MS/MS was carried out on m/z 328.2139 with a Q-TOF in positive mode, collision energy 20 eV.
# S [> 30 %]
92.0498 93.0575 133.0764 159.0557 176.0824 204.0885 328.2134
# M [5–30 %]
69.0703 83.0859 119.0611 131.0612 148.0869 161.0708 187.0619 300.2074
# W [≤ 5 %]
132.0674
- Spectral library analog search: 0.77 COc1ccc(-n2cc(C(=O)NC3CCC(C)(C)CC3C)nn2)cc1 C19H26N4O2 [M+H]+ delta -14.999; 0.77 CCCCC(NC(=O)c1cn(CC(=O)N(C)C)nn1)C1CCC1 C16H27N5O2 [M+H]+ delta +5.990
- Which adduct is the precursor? [M+H]+
- Candidate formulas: C18H25N5O (+2.2 ppm), C16H30N3O2P (-2.9 ppm), C18H33NS2 (+3.6 ppm); 17 CHNOPSFCl formulas within 10 ppm
- Which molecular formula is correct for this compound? C18H25N5O
- Notes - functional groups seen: amide; pyridine
- Inferred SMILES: CC(C)CC1(CNC(=O)c2cn(Cc3cccnc3)nn2)CCC1
